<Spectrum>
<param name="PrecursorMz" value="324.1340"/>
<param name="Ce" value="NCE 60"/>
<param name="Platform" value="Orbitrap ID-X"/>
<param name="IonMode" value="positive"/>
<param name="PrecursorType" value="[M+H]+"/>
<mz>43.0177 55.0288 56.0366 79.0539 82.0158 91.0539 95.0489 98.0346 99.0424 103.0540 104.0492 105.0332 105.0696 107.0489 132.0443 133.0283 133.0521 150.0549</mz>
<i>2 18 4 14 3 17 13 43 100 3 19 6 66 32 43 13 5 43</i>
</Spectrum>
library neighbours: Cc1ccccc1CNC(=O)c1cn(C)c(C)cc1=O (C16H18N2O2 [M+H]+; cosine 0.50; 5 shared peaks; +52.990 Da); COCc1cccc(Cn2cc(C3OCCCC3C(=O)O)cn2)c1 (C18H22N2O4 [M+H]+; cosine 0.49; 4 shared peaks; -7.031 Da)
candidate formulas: C18H17N3O3 (-0.8 ppm), C13H18ClN7O (+1.8 ppm), C12H18N7O2P (+2.4 ppm), C11H17N9OS (-3.0 ppm), C11H23ClN5O2P (-3.3 ppm); 21 CHNOPSFCl formulas within 5 ppm
formula: C18H17N3O3
fragments: 107.0489 C7H7O+, 105.0696 C8H9+, 99.0424 C3H5N3O+, 98.0346 C3H4N3O+, 55.0288 C2H3N2+
diagnostic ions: 91.0539 = benzyl/tropylium
smiles: O=C(CCc1ccccc1)Nc1nnc(COc2ccccc2)o1
